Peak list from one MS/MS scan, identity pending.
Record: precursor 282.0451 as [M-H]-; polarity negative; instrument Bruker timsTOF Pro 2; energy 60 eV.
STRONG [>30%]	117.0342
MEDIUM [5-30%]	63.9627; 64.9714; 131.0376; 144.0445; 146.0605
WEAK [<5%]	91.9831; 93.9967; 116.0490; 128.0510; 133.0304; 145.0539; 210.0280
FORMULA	C12H13NO5S
SMILES	c1ccc(S(=O)(=O)N(C)CCC(=O)O)c2occc12
